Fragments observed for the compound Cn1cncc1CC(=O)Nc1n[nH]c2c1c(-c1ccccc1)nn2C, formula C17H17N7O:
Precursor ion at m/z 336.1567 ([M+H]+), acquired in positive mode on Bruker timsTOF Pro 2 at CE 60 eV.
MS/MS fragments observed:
large:
95.0609 [C5H7N2+] 96.0686 [C5H8N2+]
medium:
81.0450 [C4H5N2+] 123.0556 [C6H7N2O+] 140.0824 [C6H10N3O+]
small:
68.0500
